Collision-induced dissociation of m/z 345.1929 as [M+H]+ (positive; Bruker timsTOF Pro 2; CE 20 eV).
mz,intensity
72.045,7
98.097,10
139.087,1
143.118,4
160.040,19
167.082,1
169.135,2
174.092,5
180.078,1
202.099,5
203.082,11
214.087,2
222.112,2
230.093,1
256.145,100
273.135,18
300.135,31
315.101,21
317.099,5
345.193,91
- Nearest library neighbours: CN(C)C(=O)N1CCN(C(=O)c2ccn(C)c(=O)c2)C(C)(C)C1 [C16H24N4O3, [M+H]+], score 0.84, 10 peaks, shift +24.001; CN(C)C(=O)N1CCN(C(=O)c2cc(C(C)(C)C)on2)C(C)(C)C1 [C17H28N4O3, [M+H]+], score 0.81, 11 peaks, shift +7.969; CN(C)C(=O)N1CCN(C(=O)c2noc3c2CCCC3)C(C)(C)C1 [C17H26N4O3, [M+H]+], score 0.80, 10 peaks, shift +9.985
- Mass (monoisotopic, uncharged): 344.1848
- Candidate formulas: C12H30Cl2N6O (-0.6 ppm), C18H24N4O3 (+2.3 ppm), C16H29N2O4P (-2.5 ppm), C13H25ClN8O (+4.8 ppm), C10H29ClN8OS (-5.0 ppm); 41 CHNOPSFCl formulas within 10 ppm
- Which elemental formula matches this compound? C18H24N4O3
- Which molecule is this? N,N,3,3-tetramethyl-4-{5-methylfuro[3,2-b]pyridine-2-carbonyl}piperazine-1-carboxamide
- Structure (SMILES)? Cc1ccc2oc(C(=O)N3CCN(C(=O)N(C)C)CC3(C)C)cc2n1
